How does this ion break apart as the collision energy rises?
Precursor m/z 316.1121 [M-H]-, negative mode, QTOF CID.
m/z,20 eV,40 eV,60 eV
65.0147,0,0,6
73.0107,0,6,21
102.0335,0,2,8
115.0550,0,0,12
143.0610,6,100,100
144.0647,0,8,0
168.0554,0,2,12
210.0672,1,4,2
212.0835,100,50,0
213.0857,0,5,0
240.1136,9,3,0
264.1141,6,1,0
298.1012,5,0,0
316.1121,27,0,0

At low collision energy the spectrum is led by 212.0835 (C12H10N3O-); at high energy, 143.0610 (C9H7N2-) takes over.
Fragments: 212.0835 C12H10N3O-, 168.0554 C10H6N3-, 143.0610 C9H7N2-, 73.0107 C3H5S-
Formula: C16H19N3O2S
Smiles: CC1CN(C(=O)c2cc(-c3ccccc3)[nH]n2)CCS(=O)C1
